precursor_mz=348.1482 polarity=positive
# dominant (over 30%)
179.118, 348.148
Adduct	[M+H]+
Formula	C18H22ClN3O2
Fragments	179.118 C10H15N2O+
Smiles	Cc1cc(Cl)ccc1NC(=O)C(C)N1CCC(c2ncco2)CC1
Name	N-(4-chloro-2-methylphenyl)-2-[4-(1,3-oxazol-2-yl)piperidin-1-yl]propanamide
Instrument	Bruker timsTOF Pro 2
Collision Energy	20 eV
Ccs	185.3
